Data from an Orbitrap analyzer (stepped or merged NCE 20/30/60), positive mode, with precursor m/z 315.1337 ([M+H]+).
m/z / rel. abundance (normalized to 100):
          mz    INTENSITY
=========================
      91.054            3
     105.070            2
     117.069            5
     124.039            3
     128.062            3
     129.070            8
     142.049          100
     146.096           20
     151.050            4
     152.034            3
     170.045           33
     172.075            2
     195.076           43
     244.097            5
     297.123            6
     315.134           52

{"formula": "C17H18N2O4", "smiles": "COc1c[nH]c(C(=O)N2CCOC(c3ccccc3)C2)cc1=O"}
